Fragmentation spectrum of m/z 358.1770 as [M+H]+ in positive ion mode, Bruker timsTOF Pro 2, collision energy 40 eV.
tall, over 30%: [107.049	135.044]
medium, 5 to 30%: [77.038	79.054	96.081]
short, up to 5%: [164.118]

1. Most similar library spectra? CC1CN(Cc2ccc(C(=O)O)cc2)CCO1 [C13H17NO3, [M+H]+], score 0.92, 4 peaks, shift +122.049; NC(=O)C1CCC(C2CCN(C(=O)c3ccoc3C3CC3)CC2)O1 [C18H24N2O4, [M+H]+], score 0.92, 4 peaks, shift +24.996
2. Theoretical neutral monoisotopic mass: 357.1689
3. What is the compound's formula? C19H23N3O4
4. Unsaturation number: 10
5. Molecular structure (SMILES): O=C(c1ccoc1C1CC1)N1CCCC(O)(Cc2nc(C3CC3)no2)C1
